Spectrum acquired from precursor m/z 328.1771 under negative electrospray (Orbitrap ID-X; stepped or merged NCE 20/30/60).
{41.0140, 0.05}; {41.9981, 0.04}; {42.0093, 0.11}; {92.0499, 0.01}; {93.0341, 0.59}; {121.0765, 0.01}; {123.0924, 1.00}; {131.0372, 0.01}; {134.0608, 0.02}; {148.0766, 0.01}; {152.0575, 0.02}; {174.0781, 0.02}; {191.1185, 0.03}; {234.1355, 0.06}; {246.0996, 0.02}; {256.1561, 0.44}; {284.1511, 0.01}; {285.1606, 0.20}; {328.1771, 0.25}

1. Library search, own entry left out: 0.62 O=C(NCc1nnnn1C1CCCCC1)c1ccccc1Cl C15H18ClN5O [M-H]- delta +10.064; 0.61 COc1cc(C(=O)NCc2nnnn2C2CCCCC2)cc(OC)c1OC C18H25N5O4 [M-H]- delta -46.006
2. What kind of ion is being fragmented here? [M-H]-
3. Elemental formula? C17H23N5O2
4. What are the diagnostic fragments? 41.9981 = cyanate
5. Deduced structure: CC(Oc1ccccc1)C(=O)NCc1nnnn1C1CCCCC1
